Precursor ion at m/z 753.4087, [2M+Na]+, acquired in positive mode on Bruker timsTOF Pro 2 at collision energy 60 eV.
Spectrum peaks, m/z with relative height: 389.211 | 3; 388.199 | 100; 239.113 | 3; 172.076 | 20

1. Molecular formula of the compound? C22H27N3O2
2. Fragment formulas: 388.199 C22H27N3NaO2+, 172.076 C11H10NO+
3. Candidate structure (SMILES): CC(NC(=O)NC1c2ccccc2CC1O)c1cccc(N2CCCC2)c1
4. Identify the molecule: 3-[(1R,2S)-2-hydroxy-2,3-dihydro-1H-inden-1-yl]-1-{1-[3-(pyrrolidin-1-yl)phenyl]ethyl}urea
